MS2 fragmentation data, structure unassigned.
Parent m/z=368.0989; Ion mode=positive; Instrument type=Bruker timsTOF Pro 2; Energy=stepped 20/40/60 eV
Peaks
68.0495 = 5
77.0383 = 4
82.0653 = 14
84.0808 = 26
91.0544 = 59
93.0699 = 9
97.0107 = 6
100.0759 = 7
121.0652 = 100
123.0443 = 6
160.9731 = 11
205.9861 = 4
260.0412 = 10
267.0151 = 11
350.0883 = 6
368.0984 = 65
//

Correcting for [M+H]+, the parent compound comes out at 368.0989 - 1.0073 = 367.0916 Da.
Formula: C17H21NO4S2, +1.2 ppm, RDBE 8 (one of 118 candidates at 10 ppm).
Diagnostic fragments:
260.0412 C10H14NO3S2+, loss of C7H8O
160.9731 C5H5O2S2+, loss of C12H17NO2
121.0652 C8H9O+, loss of C9H13NO3S2
93.0699 C7H9+, loss of C10H13NO4S2
91.0544 C7H7+, loss of C10H15NO4S2; benzyl/tropylium
84.0808 C5H10N+, loss of C12H12O4S2; tetrahydropyridinium (piperidine type)
82.0653 C5H8N+, loss of C12H14O4S2
Proposed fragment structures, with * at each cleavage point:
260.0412 *COC1CCN(S(=O)(=O)c2ccsc2)CC1
121.0652 *Cc1ccccc1OC
93.0699 *Cc1ccccc1*
91.0544 *Cc1ccccc1*
Conclusion: 4-[(2-methoxyphenyl)methoxy]-1-(thiophene-3-sulfonyl)piperidine, C17H21NO4S2, COc1ccccc1COC1CCN(S(=O)(=O)c2ccsc2)CC1.
